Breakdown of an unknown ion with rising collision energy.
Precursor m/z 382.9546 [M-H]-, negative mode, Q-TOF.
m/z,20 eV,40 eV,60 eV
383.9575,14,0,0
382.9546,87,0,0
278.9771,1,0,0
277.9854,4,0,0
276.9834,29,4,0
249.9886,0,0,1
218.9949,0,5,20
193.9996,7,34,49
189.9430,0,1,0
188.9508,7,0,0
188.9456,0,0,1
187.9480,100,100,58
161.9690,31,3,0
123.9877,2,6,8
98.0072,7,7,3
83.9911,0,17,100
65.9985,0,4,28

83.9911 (C3H2NS-) becomes the base peak at high energy, while 187.9480 (C5H2NO3S2-) holds that role at low energy.
MS2 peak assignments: 193.9996 C7H4ClF3N-; 187.9480 C5H2NO3S2-; 161.9690 C4H4NO2S2-; 83.9911 C3H2NS-
Which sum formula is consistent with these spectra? C12H8ClF3N2O3S2
Compound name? N-[4-chloro-3-(trifluoromethyl)phenyl]-2-(1,3-thiazole-2-sulfonyl)acetamide
Connectivity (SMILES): O=C(CS(=O)(=O)c1nccs1)Nc1ccc(Cl)c(C(F)(F)F)c1
